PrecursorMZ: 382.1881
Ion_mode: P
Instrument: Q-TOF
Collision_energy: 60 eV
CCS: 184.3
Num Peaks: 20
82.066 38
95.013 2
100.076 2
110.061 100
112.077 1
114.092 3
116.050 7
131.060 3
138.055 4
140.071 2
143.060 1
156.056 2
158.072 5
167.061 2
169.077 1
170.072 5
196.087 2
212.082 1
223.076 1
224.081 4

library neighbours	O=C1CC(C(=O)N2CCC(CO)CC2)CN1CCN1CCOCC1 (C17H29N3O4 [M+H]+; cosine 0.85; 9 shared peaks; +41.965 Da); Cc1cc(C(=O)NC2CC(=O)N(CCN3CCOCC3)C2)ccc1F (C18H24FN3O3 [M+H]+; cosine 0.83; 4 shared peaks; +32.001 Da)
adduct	[M+H]+
neutral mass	381.1801
candidate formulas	C20H23N5O3 (+1.9 ppm), C15H29FN3O5P (-5.4 ppm), C19H27NO7 (+5.4 ppm); 59 CHNOPSFCl formulas within 10 ppm
formula	C20H23N5O3
fragments	116.050 C8H6N+; 110.061 C6H8NO+; 82.066 C5H8N+
groups	lactam, tertiary amine, benzene ring, indole, morpholine
smiles	O=C1CC(c2nc(-c3cccc4[nH]ccc34)no2)CN1CCN1CCOCC1
name	4-[3-(1H-indol-4-yl)-1,2,4-oxadiazol-5-yl]-1-[2-(morpholin-4-yl)ethyl]pyrrolidin-2-one
